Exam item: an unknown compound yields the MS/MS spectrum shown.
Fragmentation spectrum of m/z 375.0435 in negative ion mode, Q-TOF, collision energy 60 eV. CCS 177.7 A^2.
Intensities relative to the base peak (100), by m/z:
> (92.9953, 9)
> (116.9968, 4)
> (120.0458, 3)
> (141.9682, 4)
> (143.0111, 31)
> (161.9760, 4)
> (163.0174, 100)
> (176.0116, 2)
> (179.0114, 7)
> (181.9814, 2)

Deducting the [M-H]- adduct from the precursor gives 375.0435 + 1.0073 = 376.0508 Da.
Mass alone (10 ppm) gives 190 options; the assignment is C15H12F4N2O3S, error +0.8 ppm, RDBE 9.
Identify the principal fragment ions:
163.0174 C7H3F4-, loss of C8H8N2O3S
161.9760 C6HF3S-, loss of C9H10FN2O3
143.0111 C7H2F3-, loss of C8H9FN2O3S
For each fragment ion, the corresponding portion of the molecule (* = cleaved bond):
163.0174 *c1ccc(F)c(C(F)(F)F)c1
Which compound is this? 4-{[4-fluoro-3-(trifluoromethyl)benzenesulfonamido]methyl}benzamide, C15H12F4N2O3S, SMILES NC(=O)c1ccc(CNS(=O)(=O)c2ccc(F)c(C(F)(F)F)c2)cc1.
